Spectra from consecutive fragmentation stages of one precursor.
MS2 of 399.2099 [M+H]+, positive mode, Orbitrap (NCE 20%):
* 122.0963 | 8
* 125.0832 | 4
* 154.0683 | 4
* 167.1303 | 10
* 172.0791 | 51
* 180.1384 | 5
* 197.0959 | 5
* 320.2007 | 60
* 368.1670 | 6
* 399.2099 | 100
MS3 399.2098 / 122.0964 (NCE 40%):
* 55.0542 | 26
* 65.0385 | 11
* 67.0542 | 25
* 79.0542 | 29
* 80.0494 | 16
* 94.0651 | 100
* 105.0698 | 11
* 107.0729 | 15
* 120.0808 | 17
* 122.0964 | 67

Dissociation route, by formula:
C23H31N2O2S+, minus C15H19NO2S gives C8H12N+
Question: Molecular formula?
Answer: C23H30N2O2S
Question: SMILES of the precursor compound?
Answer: CN=S1(=O)CCCC2(CCCN2C(=O)CCCc2ccc3ccccc3c2)C1
